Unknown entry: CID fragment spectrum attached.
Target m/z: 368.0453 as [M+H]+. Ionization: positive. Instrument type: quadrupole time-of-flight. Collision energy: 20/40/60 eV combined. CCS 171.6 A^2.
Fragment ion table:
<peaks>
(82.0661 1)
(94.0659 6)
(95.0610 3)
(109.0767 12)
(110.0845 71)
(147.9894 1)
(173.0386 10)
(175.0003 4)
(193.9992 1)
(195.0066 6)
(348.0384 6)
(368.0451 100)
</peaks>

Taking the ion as [M+H]+, the neutral mass is 368.0453 - 1.0073 = 367.0380 Da.
Filtering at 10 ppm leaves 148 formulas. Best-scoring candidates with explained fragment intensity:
C11H12F2N3O7P -0.2 ppm, 100%
C11H12F3N5O2S2 -1.2 ppm, 100%
C10H8F3N5O7 +1.2 ppm, 100%
C13H13ClF3N3O2S +3.0 ppm, 100%
C13H13ClF3N3O2S and C10H8F3N5O7 explain the fragments about equally well. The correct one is C13H13ClF3N3O2S (+3.0 ppm, RDBE 7).
Here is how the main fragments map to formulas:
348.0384 C13H13ClF2N3O2S+, loss of hydrogen fluoride (FH)
173.0386 C6H9N2O2S+, loss of C7H5ClF3N
110.0845 C6H10N2+, loss of C7H4ClF3NO2S
Substructures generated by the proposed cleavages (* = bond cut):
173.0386 *S(=O)(=O)c1c(C)nn(C)c1C
110.0845 *c1c(C)nn(C)c1C
Our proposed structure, Cc1nn(C)c(C)c1S(=O)(=O)Nc1ccc(Cl)cc1C(F)(F)F, matches the formula C13H13ClF3N3O2S.
